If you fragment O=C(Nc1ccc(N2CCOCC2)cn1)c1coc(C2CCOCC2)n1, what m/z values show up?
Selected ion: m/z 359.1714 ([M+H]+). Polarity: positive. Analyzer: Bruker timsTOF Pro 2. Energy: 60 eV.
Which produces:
- m/z 163.087 intensité 100 [C9H11N2O+]
- m/z 92.050 intensité 62 [C6H6N+]
- m/z 107.061 intensité 62 [C6H7N2+]
- m/z 162.066 intensité 62 [C8H8N3O+]
- m/z 94.066 intensité 57 [C6H8N+]
- m/z 121.064 intensité 55 [C8H9O+]
- m/z 206.092 intensité 49 [C10H12N3O2+]
- m/z 119.061 intensité 47 [C7H7N2+]
- m/z 80.050 intensité 45 [C5H6N+]
- m/z 93.046 intensité 44 [C5H5N2+]
- m/z 106.065 intensité 44 [C7H8N+]
- m/z 135.092 intensité 42 [C8H11N2+]
- m/z 122.061 intensité 41 [C7H8NO+]
- m/z 136.076 intensité 37 [C8H10NO+]
- m/z 163.075 intensité 37
- m/z 77.039 intensité 31
- m/z 91.030 intensité 30 [C5H3N2+]
- m/z 78.035 intensité 29 [C5H4N+]
- m/z 150.056 intensité 29 [C8H8NO2+]
- m/z 79.055 intensité 28
CCS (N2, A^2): 195.9
